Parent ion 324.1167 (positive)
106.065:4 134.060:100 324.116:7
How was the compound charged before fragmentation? [M+H]+
Exact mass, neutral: 323.1092
Which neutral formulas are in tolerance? C10H19ClFN7S (-0.3 ppm), C18H17N3OS (+0.6 ppm), C12H22ClF4NS (-1.0 ppm), C11H22N3O4PS (+7.9 ppm); 53 CHNOPSFCl formulas within 10 ppm
Which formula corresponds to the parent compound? C18H17N3OS
Main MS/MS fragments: 134.060 C8H8NO+; 106.065 C7H8N+
Chemical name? N-[4-(4-methyl-1,3-thiazol-2-yl)phenyl]-3-(pyridin-2-yl)propanamide
Output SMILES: Cc1csc(-c2ccc(NC(=O)CCc3ccccn3)cc2)n1
Instrument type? Bruker timsTOF Pro 2
Collision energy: 20 eV
CCS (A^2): 185.1
